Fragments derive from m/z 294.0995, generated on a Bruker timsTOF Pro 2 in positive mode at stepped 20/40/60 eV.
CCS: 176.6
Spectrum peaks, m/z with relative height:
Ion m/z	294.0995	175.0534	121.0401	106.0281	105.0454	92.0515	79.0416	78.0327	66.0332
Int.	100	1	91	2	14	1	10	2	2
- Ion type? [M+H]+
- Theoretical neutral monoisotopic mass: 293.0913
- m/z 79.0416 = C5H5N+
- Composition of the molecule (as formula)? C15H11N5O2
- What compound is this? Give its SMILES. Cc1cc(-c2nc(-c3ccncc3)no2)c2c(C)noc2n1
- Compound: 4-(5-{3,6-dimethyl-[1,2]oxazolo[5,4-b]pyridin-4-yl}-1,2,4-oxadiazol-3-yl)pyridine
